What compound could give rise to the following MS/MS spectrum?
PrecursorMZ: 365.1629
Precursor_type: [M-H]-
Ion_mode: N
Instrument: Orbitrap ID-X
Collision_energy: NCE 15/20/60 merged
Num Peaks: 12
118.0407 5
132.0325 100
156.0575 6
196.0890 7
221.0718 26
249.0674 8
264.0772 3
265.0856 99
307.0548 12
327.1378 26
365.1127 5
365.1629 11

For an [M-H]- ion, the uncharged species has mass 365.1629 + 1.0073 = 366.1702 Da.
Considering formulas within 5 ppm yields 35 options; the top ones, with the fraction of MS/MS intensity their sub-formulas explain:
C13H28ClN6O2P +0.5 ppm, 52%
C13H22N10OS +0.8 ppm, 76%
C11H24FN8O3P +2.4 ppm, 53%
C20H22N4O3 +2.7 ppm, 87%
C10H20F2N10O3 +3.8 ppm, 53%
Taking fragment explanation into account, C20H22N4O3 ranks highest (+2.7 ppm; RDBE 12).
The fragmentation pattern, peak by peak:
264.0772 C15H10N3O2-, loss of C5H11NO
249.0674 C15H9N2O2-, loss of C5H12N2O
132.0325 C7H4N2O-, loss of C13H17N2O2
Q: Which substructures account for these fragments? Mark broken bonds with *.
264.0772 *c1noc2ccc(NC(=O)NCc3ccccc3)cc12
132.0325 *Nc1ccc2onc(*)c2c1
Structure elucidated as c12cc(NC(=O)NCc3ccccc3)ccc1onc2CN1CCOCC1; its formula is C20H22N4O3.
